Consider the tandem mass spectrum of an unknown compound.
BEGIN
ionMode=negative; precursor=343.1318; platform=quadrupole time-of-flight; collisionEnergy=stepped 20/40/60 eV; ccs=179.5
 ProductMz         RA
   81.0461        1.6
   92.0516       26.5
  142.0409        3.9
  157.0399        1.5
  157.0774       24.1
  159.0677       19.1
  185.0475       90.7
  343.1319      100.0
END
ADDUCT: [M-H]-
NEUTRAL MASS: 344.1386
PRECURSOR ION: C19H15N6O-
FRAGMENTS: 185.0475 C9H5N4O-; 159.0677 C8H7N4-; 157.0774 C10H9N2-; 142.0409 C8H4N3-; 92.0516 C6H6N-
FORMULA: C19H16N6O
GROUPS: amide; benzene ring; pyrazole
SMILES: N(C(=O)c1cnn(-c2ccccc2)c1C)c1cccc(-c2nnc[nH]2)c1
